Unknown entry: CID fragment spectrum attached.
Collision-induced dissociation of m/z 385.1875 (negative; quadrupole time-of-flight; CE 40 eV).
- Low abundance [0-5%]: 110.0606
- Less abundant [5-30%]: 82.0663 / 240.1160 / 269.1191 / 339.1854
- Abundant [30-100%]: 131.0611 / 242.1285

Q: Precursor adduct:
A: [M+HCOO]-
Q: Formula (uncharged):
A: C19H24N4O2
Q: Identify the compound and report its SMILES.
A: N1(C(=O)c2ccn3cc(C)nc3c2)CCCC(C(=O)NCC2CC2)C1
